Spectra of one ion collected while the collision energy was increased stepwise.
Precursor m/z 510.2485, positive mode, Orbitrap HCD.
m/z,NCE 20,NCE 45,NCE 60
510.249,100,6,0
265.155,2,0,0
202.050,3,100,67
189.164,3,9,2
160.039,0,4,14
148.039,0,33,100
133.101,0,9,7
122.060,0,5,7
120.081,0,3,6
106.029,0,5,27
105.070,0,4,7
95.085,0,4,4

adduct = [M+H]+
fragments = 202.050 C11H8NO3+; 160.039 C9H6NO2+
formula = C29H35NO7
class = Lipids and lipid-like molecules > Steroids and steroid derivatives
smiles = CC(=O)OCC1(C)C(OC(C)=O)CCC2(C)C3Cc4c(cc(-c5cccnc5)oc4=O)OC3(C)CCC12
name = Pyripyropene O
